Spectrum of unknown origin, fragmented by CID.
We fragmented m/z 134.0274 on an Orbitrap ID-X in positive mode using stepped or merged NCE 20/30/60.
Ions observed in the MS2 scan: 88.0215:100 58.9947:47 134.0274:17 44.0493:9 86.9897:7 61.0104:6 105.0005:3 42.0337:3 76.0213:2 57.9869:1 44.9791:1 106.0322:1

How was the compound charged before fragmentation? [M+H]+
If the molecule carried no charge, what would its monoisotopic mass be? 133.0197
Give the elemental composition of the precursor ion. C4H8NO2S+
What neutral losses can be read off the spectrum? CH2O2 (formic acid (or H2O + CO)) to 88.0215, C2H5NO2 (glycine) to 58.9947
Anyone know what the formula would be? C4H7NO2S
Rings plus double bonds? 2
Substructure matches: carboxylic acid, secondary amine, thioether
Best-matching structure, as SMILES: O=C(O)C1CSCN1
Library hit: Timonacic
